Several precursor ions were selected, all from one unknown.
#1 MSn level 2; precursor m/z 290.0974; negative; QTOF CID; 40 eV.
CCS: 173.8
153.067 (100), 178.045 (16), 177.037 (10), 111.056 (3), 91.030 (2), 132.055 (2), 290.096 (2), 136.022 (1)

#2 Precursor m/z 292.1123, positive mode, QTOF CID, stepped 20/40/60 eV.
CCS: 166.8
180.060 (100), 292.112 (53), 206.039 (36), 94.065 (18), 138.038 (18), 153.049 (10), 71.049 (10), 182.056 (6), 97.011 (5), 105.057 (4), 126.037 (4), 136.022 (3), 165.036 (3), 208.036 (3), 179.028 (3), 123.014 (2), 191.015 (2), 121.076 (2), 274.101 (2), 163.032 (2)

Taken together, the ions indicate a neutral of 291.1047 from 290.0974 as [M-H]-, 291.1050 from 292.1123 as [M+H]+.
What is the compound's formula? C14H17N3O2S. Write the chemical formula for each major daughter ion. from the [M+H]+ precursor, 206.039 C9H8N3OS+; 180.060 C8H10N3S+; 153.049 C7H9N2S+; 94.065 C6H8N+; 71.049 C4H7O+. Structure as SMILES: Cn1cccc1-c1csc(NC(=O)CC2CCCO2)n1. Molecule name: N-[4-(1-methyl-1H-pyrrol-2-yl)-1,3-thiazol-2-yl]-2-(oxolan-2-yl)acetamide.
